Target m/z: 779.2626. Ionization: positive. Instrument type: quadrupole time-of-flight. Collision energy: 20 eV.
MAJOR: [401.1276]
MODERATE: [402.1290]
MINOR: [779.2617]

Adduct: [2M+Na]+
Formula: C17H22N4O4S
Precursor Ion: C34H44N8NaO8S2+
Rdbe: 9
